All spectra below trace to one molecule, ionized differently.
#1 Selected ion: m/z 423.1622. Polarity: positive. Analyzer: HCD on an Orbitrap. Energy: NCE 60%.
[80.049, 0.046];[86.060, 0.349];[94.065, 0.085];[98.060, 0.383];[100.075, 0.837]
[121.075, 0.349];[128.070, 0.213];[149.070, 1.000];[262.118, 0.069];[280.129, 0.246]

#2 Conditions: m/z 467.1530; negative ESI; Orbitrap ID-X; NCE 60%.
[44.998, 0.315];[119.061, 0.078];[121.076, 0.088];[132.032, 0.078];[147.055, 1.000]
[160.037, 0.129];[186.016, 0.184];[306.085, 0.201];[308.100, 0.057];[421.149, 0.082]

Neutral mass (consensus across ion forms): 422.1549 from 423.1622 as [M+H]+; 422.1548 from 467.1530 as [M+HCOO]-
What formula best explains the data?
C20H21F3N4O3
Main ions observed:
from the [M+HCOO]- precursor, 421.149 C20H20F3N4O3-, 147.055 C8H7N2O-, 132.032 C7H4N2O-, 121.076 C7H9N2-, 119.061 C7H7N2-
Proposed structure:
O=C(Cn1nc(C(=O)N2CCOCC2)cc1C1CC1)Nc1cccc(C(F)(F)F)c1
